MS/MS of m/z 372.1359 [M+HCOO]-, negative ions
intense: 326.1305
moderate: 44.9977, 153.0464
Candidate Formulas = C15H22ClF4N (0.0 ppm), C8H16F3N9O2 (-0.6 ppm), C18H18FN3O2 (-1.9 ppm); 23 CHNOPSFCl formulas within 5 ppm
Formula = C18H18FN3O2
Fragments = 326.1305 C18H17FN3O2-, 153.0464 C7H6FN2O-
Groups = amide, urea, benzene ring, aryl fluoride
Smiles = NC(=O)c1cc(NC(=O)NC2(Cc3ccccc3)CC2)ccc1F
Instrument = Orbitrap ID-X
Collision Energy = NCE 15%
